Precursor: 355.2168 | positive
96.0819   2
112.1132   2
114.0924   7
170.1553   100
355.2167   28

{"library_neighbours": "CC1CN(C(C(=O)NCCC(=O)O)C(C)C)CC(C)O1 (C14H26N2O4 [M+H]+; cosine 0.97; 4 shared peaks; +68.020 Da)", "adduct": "[M+H]+", "neutral_mass": "354.2089", "formula": "C17H30N4O2S", "smiles": "CC1CN(C(C(=O)Nc2nnc(C(C)(C)C)s2)C(C)C)CC(C)O1", "instrument": "Bruker timsTOF Pro 2", "collision_energy": "20/40/60 eV combined", "ccs": "194.1"}
